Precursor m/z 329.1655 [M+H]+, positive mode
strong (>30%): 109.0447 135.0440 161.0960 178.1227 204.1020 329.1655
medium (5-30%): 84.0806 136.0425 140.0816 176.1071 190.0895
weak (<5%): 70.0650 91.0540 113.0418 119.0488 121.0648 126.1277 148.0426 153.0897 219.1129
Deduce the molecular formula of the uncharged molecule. C19H21FN2O2. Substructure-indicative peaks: 109.0447 = fluorobenzyl, 70.0650 = pyrrolinium (proline/pyrrolidine immonium). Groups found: methoxy, urea, benzene ring, pyrrolidine, aryl fluoride. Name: N-[(4-fluorophenyl)methyl]-3-(4-methoxyphenyl)pyrrolidine-1-carboxamide. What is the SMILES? COc1ccc(C2CCN(C(=O)NCc3ccc(F)cc3)C2)cc1. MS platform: Orbitrap ID-X. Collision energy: NCE 30%.
